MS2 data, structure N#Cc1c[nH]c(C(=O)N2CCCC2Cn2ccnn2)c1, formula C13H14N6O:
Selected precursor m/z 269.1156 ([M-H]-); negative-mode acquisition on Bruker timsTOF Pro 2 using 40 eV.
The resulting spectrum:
(68.026, 999) [C2H2N3-] (90.022, 722) [C5H2N2-] (91.030, 833) [C5H3N2-] (104.038, 102) [C6H4N2-] (116.025, 65) [C6H2N3-] (118.017, 256) (131.061, 44) [C8H7N2-] (134.035, 59) [C6H4N3O-] (160.051, 211) [C8H6N3O-] (172.051, 36) [C9H6N3O-] (186.068, 27) [C10H8N3O-] (200.083, 631) [C11H10N3O-]
Ion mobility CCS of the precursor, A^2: 160.6
